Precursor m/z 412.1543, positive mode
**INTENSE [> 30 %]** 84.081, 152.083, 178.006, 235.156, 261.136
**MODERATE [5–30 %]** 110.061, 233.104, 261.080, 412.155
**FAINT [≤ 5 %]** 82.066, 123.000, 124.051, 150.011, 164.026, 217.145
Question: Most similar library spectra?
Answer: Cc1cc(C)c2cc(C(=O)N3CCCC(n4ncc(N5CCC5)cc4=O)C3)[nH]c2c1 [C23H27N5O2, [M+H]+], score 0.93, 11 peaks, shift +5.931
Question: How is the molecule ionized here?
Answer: [M+H]+
Question: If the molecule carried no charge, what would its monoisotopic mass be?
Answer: 411.1462
Question: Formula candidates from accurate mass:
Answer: C21H22ClN5O2 (+2.0 ppm), C11H29Cl2FN7O2P (-2.7 ppm), C13H29ClF2N3O5P (-7.6 ppm); 146 CHNOPSFCl formulas within 10 ppm
Question: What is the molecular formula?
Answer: C21H22ClN5O2
Question: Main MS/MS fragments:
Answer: 178.006 C9H5ClNO+; 152.083 C7H10N3O+; 84.081 C5H10N+
Question: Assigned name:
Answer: 5-(azetidin-1-yl)-2-[1-(6-chloro-1H-indole-2-carbonyl)piperidin-3-yl]-2,3-dihydropyridazin-3-one
Question: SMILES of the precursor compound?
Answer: O=C(c1cc2ccc(Cl)cc2[nH]1)N1CCCC(n2ncc(N3CCC3)cc2=O)C1
Question: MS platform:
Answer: Bruker timsTOF Pro 2
Question: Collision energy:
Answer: 40 eV
Question: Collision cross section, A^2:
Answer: 201.7
